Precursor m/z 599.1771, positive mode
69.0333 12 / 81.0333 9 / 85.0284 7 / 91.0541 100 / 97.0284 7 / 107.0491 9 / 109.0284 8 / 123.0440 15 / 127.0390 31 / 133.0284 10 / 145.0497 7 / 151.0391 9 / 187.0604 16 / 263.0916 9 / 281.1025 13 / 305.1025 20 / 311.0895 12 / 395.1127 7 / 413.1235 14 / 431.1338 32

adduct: [M+H]+
formula: C30H30O13
diagnostic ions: 91.0541 = benzyl/tropylium
np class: Shikimates and Phenylpropanoids; Phenylethanoids (C6-C2)
groups: ester, ketone, alcohol, glycoside, benzene ring
smiles: c1ccccc1CC(=O)OC1C(OC(=O)CC2(O)C=CC(=O)C=C2)OC(COC(=O)CC2(O)C=CC(=O)C=C2)C(O)C1O
name: Jacaglabroside b
reported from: Jacaranda glabra
instrument: Orbitrap ID-X, MSn scans merged into one pseudo-MS2
collision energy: merged NCE 15/20/40/60
